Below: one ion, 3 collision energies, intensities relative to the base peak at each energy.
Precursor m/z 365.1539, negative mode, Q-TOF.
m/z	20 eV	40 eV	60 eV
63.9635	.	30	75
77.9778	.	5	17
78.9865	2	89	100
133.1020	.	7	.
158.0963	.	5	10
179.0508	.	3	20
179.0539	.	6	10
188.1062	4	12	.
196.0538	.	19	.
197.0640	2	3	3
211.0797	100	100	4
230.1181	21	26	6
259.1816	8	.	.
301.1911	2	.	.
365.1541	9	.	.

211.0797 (C11H15O2S-) dominates at low energy and 78.9865 (CH3O2S-) at high energy.
Q: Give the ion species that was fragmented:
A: [M-H]-
Q: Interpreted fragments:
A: 211.0797 C11H15O2S-, 78.9865 CH3O2S-, 77.9778 CH2O2S-, 63.9635 O2S-
Q: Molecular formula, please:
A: C18H26N2O4S
Q: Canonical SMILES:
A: Cc1cc(C)c(C)c(S(=O)(=O)CC(=O)NCC(=O)N2CCCC2)c1C
